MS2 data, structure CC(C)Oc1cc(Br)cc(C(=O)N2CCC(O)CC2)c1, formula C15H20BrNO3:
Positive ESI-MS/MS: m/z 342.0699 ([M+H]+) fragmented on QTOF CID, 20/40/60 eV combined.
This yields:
strong (>30%): 142.9500 [C5H4Br+] 170.9448 [C6H4BrO+] 198.9397 [C7H4BrO2+] 240.9865 [C10H10BrO2+] 342.0701 [C15H21BrNO3+]
